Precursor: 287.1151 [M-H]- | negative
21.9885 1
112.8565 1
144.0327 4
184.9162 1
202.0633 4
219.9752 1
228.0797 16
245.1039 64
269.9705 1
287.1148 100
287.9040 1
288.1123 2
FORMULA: C14H16N4O3
SMILES: CC(=O)NCCNC(=O)c1ccc(-c2nc(C)no2)cc1
INSTRUMENT: Bruker timsTOF Pro 2
COLLISION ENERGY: 20 eV
CCS: 184.5
